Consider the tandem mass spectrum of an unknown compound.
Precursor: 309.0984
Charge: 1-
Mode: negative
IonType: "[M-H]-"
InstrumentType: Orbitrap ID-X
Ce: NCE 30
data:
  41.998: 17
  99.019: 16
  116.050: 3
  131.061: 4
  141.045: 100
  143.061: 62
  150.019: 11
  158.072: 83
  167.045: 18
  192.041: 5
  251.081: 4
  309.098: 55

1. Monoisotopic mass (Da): 310.1066
2. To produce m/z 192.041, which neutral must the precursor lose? C8H7N
3. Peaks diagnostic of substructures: 41.998 = cyanate
4. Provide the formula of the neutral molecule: C16H14N4O3
5. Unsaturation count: 12
6. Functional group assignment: amide; benzene ring; indole; furan
7. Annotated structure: O=C(CNC(=O)c1ccco1)NN=Cc1c[nH]c2ccccc12
